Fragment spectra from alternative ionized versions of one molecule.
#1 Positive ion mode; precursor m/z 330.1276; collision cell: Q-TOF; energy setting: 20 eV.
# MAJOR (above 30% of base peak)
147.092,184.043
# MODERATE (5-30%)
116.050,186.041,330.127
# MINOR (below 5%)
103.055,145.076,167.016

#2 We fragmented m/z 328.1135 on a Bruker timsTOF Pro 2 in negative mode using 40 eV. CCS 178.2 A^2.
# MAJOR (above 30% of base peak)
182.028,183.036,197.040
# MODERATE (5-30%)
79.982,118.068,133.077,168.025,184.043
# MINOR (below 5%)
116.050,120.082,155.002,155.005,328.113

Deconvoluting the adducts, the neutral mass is 329.1203 from 330.1276 as [M+H]+; 329.1208 from 328.1135 as [M-H]-.
FORMULA	C17H19N3O2S
FRAGMENTS	from the [M+H]+ precursor, 184.043 C8H10NO2S+; 147.092 C9H11N2+; 116.050 C8H6N+
SMILES	CC(c1cccc(S(N)(=O)=O)c1)N(C)Cc1ccccc1C#N
